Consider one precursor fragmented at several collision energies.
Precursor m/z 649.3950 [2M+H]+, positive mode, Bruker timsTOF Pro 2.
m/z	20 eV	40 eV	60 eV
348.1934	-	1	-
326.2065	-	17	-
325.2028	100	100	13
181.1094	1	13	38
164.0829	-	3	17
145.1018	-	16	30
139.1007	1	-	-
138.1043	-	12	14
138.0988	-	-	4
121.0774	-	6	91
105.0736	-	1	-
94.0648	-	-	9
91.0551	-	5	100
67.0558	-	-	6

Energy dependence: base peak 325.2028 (C19H25N4O+) at low CE -> 91.0551 (C7H7+) at high CE.
Fragments	325.2028 C19H25N4O+; 181.1094 C8H13N4O+; 164.0829 C8H10N3O+; 145.1018 C11H13+; 138.1043 C7H12N3+; 121.0774 C7H9N2+; 91.0551 C7H7+
Formula	C19H24N4O
Name	1-[cyclobutyl(phenyl)methyl]-3-(4,5,6,7-tetrahydro-1H-indazol-5-yl)urea
Smiles	[nH]1ncc2c1CCC(NC(=O)NC(c1ccccc1)C1CCC1)C2
